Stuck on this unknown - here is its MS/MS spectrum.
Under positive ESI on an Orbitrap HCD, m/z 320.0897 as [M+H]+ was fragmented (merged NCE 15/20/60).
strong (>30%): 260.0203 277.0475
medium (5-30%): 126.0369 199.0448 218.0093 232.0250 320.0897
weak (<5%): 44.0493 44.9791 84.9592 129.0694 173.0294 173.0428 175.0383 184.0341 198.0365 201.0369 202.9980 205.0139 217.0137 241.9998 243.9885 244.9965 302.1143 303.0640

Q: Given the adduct [M+H]+, what is the neutral mass? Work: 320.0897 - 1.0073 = 319.0824 Da.
Q: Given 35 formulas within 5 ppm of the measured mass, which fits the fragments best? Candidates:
C9H14ClF4N5O +0.4 ppm, 86%
C7H10F5N7O2 +2.5 ppm, 81%
C11H14FN3O7 +2.6 ppm, 81%
C9H16F3N3O4S +3.3 ppm, 94%
C15H17N3OS2 +3.5 ppm, 95%
Equal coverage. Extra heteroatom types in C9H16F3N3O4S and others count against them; C15H17N3OS2 stands (+3.5 ppm, RDBE 9).
Main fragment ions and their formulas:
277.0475 C13H13N2OS2+, loss of C2H5N
260.0203 C13H10NOS2+, loss of C2H8N2
243.9885 C12H6NOS2+, loss of C3H12N2
232.0250 C12H10NS2+, loss of C3H8N2O
218.0093 C11H8NS2+, loss of C4H10N2O
126.0369 C6H8NS+, loss of C9H10N2OS
44.0493 C2H6N+, loss of C13H12N2OS2
All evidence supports C15H17N3OS2 with the connectivity c1(C2NC(=O)c3c(sc4c3CCN(C)C4)N2)sccc1C.
Be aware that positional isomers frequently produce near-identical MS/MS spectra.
